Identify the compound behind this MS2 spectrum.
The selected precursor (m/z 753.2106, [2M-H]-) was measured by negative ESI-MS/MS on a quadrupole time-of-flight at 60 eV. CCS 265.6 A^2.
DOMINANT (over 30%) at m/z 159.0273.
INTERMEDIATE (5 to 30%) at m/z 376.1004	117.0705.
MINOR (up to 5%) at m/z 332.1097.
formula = C22H19NO3S
smiles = O=C(O)C1CN(C(=O)c2sccc2-c2ccccc2)CC1c1ccccc1
